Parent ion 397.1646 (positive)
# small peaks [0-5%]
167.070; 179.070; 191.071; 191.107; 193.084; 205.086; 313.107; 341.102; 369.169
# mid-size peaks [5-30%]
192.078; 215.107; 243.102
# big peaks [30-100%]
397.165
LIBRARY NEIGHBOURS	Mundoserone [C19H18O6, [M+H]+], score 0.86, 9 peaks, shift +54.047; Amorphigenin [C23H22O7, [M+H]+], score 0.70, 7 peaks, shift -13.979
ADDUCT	[M+H]+
CANDIDATE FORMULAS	C23H24O6 (+0.1 ppm), C14H18F2N10O2 (-2.3 ppm), C16H21F5N4O2 (-2.9 ppm), C16H26F6O2S (+3.9 ppm); 63 CHNOPSFCl formulas within 5 ppm
FORMULA	C23H24O6
PRECURSOR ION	C23H25O6+
FRAGMENTS	369.169 C22H25O5+; 243.102 C15H15O3+; 215.107 C14H15O2+; 205.086 C12H13O3+; 192.078 C11H12O3+; 167.070 C9H11O3+
NP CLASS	Shikimates and Phenylpropanoids / Isoflavonoids / Rotenoids
SMILES	COc1cc2c(cc1OC)C1C(=O)c3ccc4c(c3OC1CO2)CC(C(C)C)O4
NAME	Dihydrorotenone
INSTRUMENT	Orbitrap ID-X
COLLISION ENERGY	20% (normalized)
